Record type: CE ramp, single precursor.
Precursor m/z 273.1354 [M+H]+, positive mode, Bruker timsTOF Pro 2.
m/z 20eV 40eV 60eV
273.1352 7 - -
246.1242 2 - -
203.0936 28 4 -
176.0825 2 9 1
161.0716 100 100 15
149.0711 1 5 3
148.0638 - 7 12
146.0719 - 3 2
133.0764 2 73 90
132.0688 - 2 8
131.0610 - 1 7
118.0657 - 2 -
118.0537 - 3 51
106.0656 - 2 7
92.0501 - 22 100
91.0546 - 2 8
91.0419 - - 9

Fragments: 203.0936 C10H11N4O+; 161.0716 C9H9N2O+; 148.0638 C8H8N2O+; 133.0764 C8H9N2+; 118.0537 C7H6N2+
Formula: C14H16N4O2
Smiles: CCCc1nc(Cn2c(=O)n(C)c3ccccc32)no1
Name: 1-methyl-3-[(5-propyl-1,2,4-oxadiazol-3-yl)methyl]-2,3-dihydro-1H-1,3-benzodiazol-2-one
